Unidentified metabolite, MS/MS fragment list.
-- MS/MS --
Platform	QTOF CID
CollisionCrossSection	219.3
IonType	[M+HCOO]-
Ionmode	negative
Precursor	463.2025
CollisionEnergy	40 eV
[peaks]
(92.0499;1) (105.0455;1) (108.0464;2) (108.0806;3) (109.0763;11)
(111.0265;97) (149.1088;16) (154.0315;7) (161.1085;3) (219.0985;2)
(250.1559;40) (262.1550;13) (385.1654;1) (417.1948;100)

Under [M+HCOO]-, neutral M equals 463.2025 - 44.9982 = 418.2043 Da.
Of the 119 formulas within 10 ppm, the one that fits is C21H30N4O3S (+1.0 ppm, RDBE 9).
The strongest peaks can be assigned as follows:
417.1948 C21H29N4O3S-, loss of formic acid from the adduct (CH2O2)
262.1550 C14H20N3O2-, loss of C8H11NO3S
250.1559 C13H20N3O2-, loss of C9H11NO3S
161.1085 C10H13N2-, loss of C12H18N2O5S
149.1088 C9H13N2-, loss of C13H18N2O5S
111.0265 C6H7S-, loss of C16H24N4O5
109.0763 C6H9N2-, loss of C16H22N2O5S
Formula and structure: C21H30N4O3S; COCCN1C(=O)CC(CNC(=O)c2cc(C)sc2C)C1c1cnn(C(C)C)c1
